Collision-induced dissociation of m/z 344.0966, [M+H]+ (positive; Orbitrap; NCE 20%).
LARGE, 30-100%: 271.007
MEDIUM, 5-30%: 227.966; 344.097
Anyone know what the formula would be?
C14H22BrN3O2
SMILES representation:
CCN(CC)CCNC(=O)c1cc(Br)c(N)cc1OC
Proposed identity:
bromopride
